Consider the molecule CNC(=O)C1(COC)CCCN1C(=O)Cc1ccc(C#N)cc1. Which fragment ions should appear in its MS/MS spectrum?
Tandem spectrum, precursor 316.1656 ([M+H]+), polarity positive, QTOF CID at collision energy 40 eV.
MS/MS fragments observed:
82.066 14 C5H8N+
84.081 2 C5H10N+
100.077 4 C5H10NO+
110.061 4 C6H8NO+
114.092 100 C6H12NO+
116.050 21 C8H6N+
197.108 4 C13H13N2+
241.098 3 C14H13N2O2+
